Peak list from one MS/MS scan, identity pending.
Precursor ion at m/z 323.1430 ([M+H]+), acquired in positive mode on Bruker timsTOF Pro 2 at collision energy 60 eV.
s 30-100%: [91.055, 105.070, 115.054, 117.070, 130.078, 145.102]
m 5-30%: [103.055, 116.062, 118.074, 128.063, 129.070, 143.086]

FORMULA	C16H22N2O3S
SMILES	O=C(NC1CCS(=O)(=O)C1)NC1CCCCc2ccccc21
